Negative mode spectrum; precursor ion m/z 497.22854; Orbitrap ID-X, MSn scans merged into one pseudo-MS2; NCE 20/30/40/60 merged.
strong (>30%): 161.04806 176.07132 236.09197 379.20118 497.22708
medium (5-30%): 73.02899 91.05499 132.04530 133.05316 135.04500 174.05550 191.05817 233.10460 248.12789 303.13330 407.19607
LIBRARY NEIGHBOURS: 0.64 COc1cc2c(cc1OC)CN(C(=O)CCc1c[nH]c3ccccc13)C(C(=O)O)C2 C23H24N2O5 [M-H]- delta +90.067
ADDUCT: [M-H]-
FORMULA: C27H34N2O7
PRECURSOR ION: C27H33N2O7-
FRAGMENTS: 407.19607 C24H27N2O4-; 379.20118 C23H27N2O3-; 236.09197 C12H14NO4-; 191.05817 C10H9NO3-; 176.07132 C10H10NO2-; 161.04806 C9H7NO2-; 135.04500 C8H7O2-; 91.05499 C7H7-
SMILES: CCOC(=O)C(CCc1ccccc1)NC(C)C(=O)N1Cc2cc(OC)c(OC)cc2CC1C(=O)O
NAME: Moexipril
